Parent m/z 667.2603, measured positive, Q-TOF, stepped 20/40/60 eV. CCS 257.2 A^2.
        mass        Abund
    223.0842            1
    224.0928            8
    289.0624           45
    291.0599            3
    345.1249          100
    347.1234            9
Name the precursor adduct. [2M+Na]+. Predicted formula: C16H22N2O3S. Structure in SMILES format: CC(C)(C)S(=O)(=O)CCNC(=O)Cc1c[nH]c2ccccc12. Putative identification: 2-(1H-indol-3-yl)-N-[2-(2-methylpropane-2-sulfonyl)ethyl]acetamide.
